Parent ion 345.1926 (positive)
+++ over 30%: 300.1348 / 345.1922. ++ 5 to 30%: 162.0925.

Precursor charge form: [M+H]+
If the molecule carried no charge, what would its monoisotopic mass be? 344.1848
Which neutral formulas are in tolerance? C18H24N4O3 (+1.4 ppm), C13H25ClN8O (+3.9 ppm), C12H29ClN4O5 (+7.8 ppm); 44 CHNOPSFCl formulas within 10 ppm
What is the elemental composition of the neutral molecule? C18H24N4O3
Note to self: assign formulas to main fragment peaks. 300.1348 C16H18N3O3+; 162.0925 C10H12NO+
Resolved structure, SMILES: Cc1noc(C2CN(Cc3ccccc3C(=O)N(C)C)CC(C)O2)n1
Instrument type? Bruker timsTOF Pro 2
Which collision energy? 20 eV
CCS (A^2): 186.5
